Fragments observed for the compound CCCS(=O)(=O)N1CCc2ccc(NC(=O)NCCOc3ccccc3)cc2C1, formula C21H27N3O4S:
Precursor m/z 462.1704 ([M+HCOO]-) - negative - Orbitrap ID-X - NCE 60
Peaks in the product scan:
| m/z | rel. int. | ion |
|---|---|---|
| 41.998 | 3 | CNO- |
| 44.998 | 9 |  |
| 63.962 | 4 | O2S- |
| 93.034 | 100 |  |
| 107.017 | 13 | C3H7O2S- |
| 253.101 | 7 | C12H17N2O2S- |
| 278.096 | 7 | C13H16N3O2S- |
